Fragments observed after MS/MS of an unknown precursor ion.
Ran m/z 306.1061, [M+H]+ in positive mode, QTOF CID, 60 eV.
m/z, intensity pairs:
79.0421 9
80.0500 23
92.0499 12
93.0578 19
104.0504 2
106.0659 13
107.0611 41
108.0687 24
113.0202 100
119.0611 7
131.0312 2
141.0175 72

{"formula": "C15H13F2N3O2", "smiles": "O=C(CNC(=O)c1cc(F)cc(F)c1)NCc1ccncc1"}
